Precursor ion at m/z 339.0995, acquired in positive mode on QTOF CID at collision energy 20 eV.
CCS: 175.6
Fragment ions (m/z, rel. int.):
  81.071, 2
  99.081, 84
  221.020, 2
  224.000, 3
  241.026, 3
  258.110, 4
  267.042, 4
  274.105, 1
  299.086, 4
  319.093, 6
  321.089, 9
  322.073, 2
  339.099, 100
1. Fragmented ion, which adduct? [M+H]+
2. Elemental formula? C13H17F3N2O3S
3. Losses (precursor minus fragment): H2O (water) to 321.089, FH (hydrogen fluoride) to 319.093
4. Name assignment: 4-{[1-(oxolan-2-yl)ethyl]amino}-2-(trifluoromethyl)benzene-1-sulfonamide
5. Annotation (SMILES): CC(Nc1ccc(S(N)(=O)=O)c(C(F)(F)F)c1)C1CCCO1
